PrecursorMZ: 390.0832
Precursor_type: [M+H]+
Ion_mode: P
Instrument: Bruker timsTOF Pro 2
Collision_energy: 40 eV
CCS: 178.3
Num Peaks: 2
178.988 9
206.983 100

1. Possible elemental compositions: C17H19ClF2NO3P (0.0 ppm), C16H15ClF3N3O3 (+1.3 ppm), C13H19Cl2F6NO (+2.9 ppm), C18H15NO9 (+3.2 ppm), C11H18ClF2N5O4S (+5.9 ppm); 171 CHNOPSFCl formulas within 10 ppm
2. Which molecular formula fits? C16H15ClF3N3O3
3. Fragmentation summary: 206.983 C8H3ClF3O+, 178.988 C7H3ClF3+
4. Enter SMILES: COC1CC(c2nc(C)no2)N(C(=O)c2ccc(Cl)cc2C(F)(F)F)C1
5. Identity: 5-[(2R,4S)-1-[4-chloro-2-(trifluoromethyl)benzoyl]-4-methoxypyrrolidin-2-yl]-3-methyl-1,2,4-oxadiazole
